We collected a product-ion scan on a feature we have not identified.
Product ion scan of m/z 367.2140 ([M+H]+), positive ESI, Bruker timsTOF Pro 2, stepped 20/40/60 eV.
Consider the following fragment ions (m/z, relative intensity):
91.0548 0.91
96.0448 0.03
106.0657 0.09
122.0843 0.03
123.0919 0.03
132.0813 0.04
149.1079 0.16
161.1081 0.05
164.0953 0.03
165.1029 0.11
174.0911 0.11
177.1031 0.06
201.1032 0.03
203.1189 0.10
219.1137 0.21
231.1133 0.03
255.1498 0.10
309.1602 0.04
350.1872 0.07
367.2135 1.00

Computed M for [M+H]+: 367.2140 - 1.0073 = 366.2067
Candidates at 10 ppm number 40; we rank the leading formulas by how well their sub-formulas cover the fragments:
C21H26N4O2 +3.1 ppm, 100%
C16H27ClN8 +5.5 ppm, 94%
C11H24F2N10O2 +4.2 ppm, 93%
C18H27FN4O3 0.0 ppm, 90%
C18H30N4O2S -6.1 ppm, 90%
Fragment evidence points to C21H26N4O2; deviation +3.1 ppm, 11 rings plus double bonds.
Assign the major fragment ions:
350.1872 C21H24N3O2+, loss of ammonia (H3N)
219.1137 C12H15N2O2+, loss of C9H12N2
203.1189 C12H15N2O+, loss of C9H12N2O
177.1031 C10H13N2O+, loss of C11H14N2O
174.0911 C11H12NO+, loss of C10H15N3O
165.1029 C9H13N2O+, loss of C12H14N2O
149.1079 C9H13N2+, loss of C12H14N2O2
106.0657 C7H8N+, loss of C14H19N3O2
91.0548 C7H7+, loss of C14H20N4O2; benzyl/tropylium
Annotated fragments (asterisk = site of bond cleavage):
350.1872 *C1CN(Cc2ccccc2)CC1C(=O)Nc1ccc(NC(C)=O)c(C)c1
219.1137 *CC(*)C(=O)Nc1ccc(NC(C)=O)c(C)c1
203.1189 *C(=O)C1CN(Cc2ccccc2)CC1N
165.1029 *Nc1ccc(NC(C)=O)c(C)c1
Hence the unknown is CC(=O)Nc1ccc(NC(=O)C2CN(Cc3ccccc3)CC2N)cc1C, corresponding to C21H26N4O2.
